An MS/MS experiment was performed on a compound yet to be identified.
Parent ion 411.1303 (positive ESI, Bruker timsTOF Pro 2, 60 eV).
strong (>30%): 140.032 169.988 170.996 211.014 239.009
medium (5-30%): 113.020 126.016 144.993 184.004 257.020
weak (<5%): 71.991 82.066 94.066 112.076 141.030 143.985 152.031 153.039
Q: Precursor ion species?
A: [M+H]+
Q: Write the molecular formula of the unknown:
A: C18H20F2N4O3S
Q: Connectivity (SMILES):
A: O=C(NCCO)C1CCN(C(=O)c2csc(Nc3cc(F)cc(F)c3)n2)CC1
Q: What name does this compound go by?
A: 1-{2-[(3,5-difluorophenyl)amino]-1,3-thiazole-4-carbonyl}-N-(2-hydroxyethyl)piperidine-4-carboxamide
